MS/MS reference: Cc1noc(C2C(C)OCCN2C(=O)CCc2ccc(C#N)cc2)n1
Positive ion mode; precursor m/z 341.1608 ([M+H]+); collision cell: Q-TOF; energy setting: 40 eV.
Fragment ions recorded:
High [over 30%] | 100.0764 [C5H10NO+], 130.0662 [C9H8N+]
Mid [5 to 30%] | 82.0659 [C5H8N+], 103.0550 [C8H7+]
Low [up to 5%] | 116.0500 [C8H6N+]
Collision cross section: 174.2
